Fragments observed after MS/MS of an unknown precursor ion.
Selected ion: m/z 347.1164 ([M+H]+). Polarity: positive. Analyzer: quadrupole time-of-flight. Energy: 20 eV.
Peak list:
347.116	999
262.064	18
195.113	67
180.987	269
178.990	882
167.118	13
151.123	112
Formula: C18H19ClN2O3
Groups: amide; lactam; benzene ring; piperidine; furan; aryl chloride
Smiles: O=C(c1ccc(Cl)c2occc12)N1CCCC(N2CCCC2=O)C1
Name: 1-[1-(7-chloro-1-benzofuran-4-carbonyl)piperidin-3-yl]pyrrolidin-2-one
